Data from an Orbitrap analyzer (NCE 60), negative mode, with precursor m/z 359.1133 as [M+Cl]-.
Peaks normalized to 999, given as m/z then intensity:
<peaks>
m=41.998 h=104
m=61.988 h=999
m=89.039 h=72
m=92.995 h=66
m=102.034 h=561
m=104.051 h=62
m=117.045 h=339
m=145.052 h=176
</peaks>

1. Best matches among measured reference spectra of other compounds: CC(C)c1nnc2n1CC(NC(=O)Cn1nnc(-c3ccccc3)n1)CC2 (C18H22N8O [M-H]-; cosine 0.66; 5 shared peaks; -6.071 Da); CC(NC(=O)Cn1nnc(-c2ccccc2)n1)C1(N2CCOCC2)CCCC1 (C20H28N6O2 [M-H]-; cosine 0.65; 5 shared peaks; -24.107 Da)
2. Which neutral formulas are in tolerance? C15H16N8O (-2.5 ppm), C12H25N2O6P (-3.5 ppm), C9H21ClF4N6 (-4.1 ppm); 20 CHNOPSFCl formulas within 5 ppm
3. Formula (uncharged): C15H16N8O
4. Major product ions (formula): 145.052 C7H5N4-, 41.998 CNO-
5. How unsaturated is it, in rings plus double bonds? 12
6. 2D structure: O=C(Cn1nnc(-c2ccccc2)n1)NC1CCc2ncnn2C1
